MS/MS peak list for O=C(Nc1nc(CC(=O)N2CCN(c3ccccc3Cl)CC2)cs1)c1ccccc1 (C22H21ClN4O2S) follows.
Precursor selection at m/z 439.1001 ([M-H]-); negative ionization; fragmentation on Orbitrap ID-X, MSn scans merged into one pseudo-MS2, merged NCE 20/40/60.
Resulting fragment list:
MZ | Relative intensity | label
---: | ---: | ---:
145.041 | 100 | 
243.023 | 13 | C12H7N2O2S-
41.998 | 12 | CNO-
137.989 | 6 | 
439.100 | 4 | C22H20ClN4O2S-
69.988 | 4 | 
102.035 | 3 | C7H4N-
65.014 | 3 | 
